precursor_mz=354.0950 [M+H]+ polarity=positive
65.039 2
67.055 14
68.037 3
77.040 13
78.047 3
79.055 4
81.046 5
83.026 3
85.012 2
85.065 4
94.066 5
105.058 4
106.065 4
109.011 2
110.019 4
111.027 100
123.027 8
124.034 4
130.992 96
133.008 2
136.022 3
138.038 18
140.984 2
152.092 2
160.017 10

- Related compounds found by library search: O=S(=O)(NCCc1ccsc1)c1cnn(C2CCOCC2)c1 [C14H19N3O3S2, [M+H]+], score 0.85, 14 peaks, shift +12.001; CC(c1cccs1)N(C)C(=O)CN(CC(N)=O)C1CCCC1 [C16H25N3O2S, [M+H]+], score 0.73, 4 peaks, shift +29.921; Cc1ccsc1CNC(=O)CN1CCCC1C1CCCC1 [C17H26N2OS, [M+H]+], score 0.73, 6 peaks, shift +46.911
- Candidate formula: C15H19N3O3S2
- What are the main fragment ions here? 160.017 C4H6N3O2S+; 138.038 C7H8NS+; 130.992 C3H3N2O2S+; 123.027 C7H7S+; 111.027 C6H7S+; 110.019 C6H6S+; 81.046 C4H5N2+; 67.055 C5H7+
- Proposed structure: c1c(S(=O)(=O)N2CCc3sccc3C2)cnn1C1CCOCC1
- Which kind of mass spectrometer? Bruker timsTOF Pro 2
- Which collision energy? 60 eV
- CCS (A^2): 175.0
